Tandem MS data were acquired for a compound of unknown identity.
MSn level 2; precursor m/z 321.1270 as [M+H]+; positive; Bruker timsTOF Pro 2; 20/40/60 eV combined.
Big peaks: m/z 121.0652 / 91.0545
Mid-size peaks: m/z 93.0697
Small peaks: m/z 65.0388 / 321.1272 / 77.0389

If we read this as [M+H]+, the neutral should be 321.1270 - 1.0073 = 320.1197 Da.
Elemental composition C16H20N2O3S (+0.8 ppm, RDBE 8), picked from 55 formulas within 10 ppm.
What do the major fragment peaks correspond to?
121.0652 C8H9O+, loss of C8H12N2O2S
93.0697 C7H9+, loss of C9H12N2O3S
91.0545 C7H7+, loss of C9H14N2O3S; benzyl/tropylium
65.0388 C5H5+, loss of C11H16N2O3S
The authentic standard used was 3-({[(2-methoxyphenyl)methyl]amino}methyl)-N-methylbenzene-1-sulfonamide, C16H20N2O3S, SMILES CNS(=O)(=O)c1cccc(CNCc2ccccc2OC)c1.
